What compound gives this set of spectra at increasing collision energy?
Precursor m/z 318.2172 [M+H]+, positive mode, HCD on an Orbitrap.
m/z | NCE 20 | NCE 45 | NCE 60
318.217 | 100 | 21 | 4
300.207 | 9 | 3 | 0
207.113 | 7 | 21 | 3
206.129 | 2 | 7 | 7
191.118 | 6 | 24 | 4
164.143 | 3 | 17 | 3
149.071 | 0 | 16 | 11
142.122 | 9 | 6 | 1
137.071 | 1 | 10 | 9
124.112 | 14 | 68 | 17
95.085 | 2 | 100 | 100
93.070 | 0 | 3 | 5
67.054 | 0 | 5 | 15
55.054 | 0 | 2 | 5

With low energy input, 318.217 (C18H28N3O2+) is the prominent product ion; with high energy input, 95.085 (C7H11+) is.
{"fragments": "191.118 C11H15N2O+, 164.143 C11H18N+, 149.071 C8H9N2O+, 137.071 C7H9N2O+, 124.112 C8H14N+, 95.085 C7H11+, 67.054 C5H7+", "formula": "C18H27N3O2", "smiles": "O=c1ccc(C2CC2)nn1CC1CN(CC2(O)CCCCC2)C1"}
